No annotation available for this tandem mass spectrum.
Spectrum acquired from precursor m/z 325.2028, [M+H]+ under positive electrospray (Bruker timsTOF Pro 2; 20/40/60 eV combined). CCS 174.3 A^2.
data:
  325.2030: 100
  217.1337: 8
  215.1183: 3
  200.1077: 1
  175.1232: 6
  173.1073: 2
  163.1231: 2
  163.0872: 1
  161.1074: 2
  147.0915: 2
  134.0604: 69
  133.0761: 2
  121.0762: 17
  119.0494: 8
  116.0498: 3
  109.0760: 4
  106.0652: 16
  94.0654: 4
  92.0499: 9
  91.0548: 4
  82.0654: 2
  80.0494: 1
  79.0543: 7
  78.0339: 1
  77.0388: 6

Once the [M+H]+ adduct is accounted for, M = 325.2028 - 1.0073 = 324.1955 Da.
How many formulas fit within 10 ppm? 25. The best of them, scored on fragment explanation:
C19H24N4O +1.6 ppm, 98%
C16H25FN4O2 -1.9 ppm, 95%
C17H29N2O2P -3.5 ppm, 97%
C16H28N4OS -8.8 ppm, 95%
Formula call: C19H24N4O | +1.6 ppm | RDBE 10
Explaining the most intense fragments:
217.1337 C13H17N2O+, loss of C6H8N2
175.1232 C11H15N2+, loss of C8H10N2O
134.0604 C8H8NO+, loss of C11H17N3
121.0762 C7H9N2+, loss of C12H16N2O
119.0494 C8H7O+, loss of C11H18N4
106.0652 C7H8N+, loss of C12H17N3O
92.0499 C6H6N+, loss of C13H19N3O
79.0543 C6H7+, loss of C13H18N4O
77.0388 C6H5+, loss of C13H20N4O; phenyl
Bond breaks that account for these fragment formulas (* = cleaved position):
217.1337 *CC1CCN(Cc2cccc(C(N)=O)c2)C1
175.1232 *CCC(C*)CNc1cccc(C)n1
134.0604 *Cc1cccc(C(N)=O)c1
121.0762 *CNc1cccc(C)n1
The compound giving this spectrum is 3-[(3-{[(6-methylpyridin-2-yl)amino]methyl}pyrrolidin-1-yl)methyl]benzamide, C19H24N4O, SMILES Cc1cccc(NCC2CCN(Cc3cccc(C(N)=O)c3)C2)n1.
